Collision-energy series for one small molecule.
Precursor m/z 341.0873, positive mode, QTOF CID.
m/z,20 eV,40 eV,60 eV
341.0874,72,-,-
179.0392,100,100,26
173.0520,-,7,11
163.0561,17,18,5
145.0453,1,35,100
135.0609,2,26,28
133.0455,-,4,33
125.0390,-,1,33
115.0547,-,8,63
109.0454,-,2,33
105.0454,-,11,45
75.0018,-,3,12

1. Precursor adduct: [M+H]+
2. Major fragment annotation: 163.0561 C10H8FO+; 145.0453 C10H6F+; 135.0609 C9H8F+; 133.0455 C9H6F+; 125.0390 C10H5+; 115.0547 C9H7+; 109.0454 C7H6F+
3. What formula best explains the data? C17H13FN4OS
4. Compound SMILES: n1ccccc1-c1nnc(NC(=O)C2CC2c2ccc(F)cc2)s1
5. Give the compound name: 2-(4-fluorophenyl)-N-[5-(pyridin-2-yl)-1,3,4-thiadiazol-2-yl]cyclopropane-1-carboxamide
